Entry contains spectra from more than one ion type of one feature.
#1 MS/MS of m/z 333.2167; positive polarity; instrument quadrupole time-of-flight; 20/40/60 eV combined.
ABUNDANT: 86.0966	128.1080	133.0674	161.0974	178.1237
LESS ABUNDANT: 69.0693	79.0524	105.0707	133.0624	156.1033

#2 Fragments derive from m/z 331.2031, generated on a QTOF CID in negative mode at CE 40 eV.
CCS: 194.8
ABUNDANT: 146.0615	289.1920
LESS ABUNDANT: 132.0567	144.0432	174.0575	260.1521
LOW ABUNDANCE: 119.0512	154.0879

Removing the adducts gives 332.2094 from 333.2167 as [M+H]+; 332.2104 from 331.2031 as [M-H]-.
{"formula": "C19H28N2O3", "fragments": "from the [M-H]- precursor, 289.1920 C17H25N2O2-; 260.1521 C15H20N2O2-; 174.0575 C10H8NO2-; 146.0615 C9H8NO-; 132.0567 C9H8O-", "smiles": "c1(C2CC2NC(=O)C(NC(C)=O)C(C)(C)C)ccc(OCC)cc1"}
